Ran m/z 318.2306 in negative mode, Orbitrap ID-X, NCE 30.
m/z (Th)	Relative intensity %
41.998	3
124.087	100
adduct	[M-H]-
formula	C17H29N5O
smiles	CCc1cc(CNC(=O)NC2CCN(C3CCCC3)CC2)[nH]n1
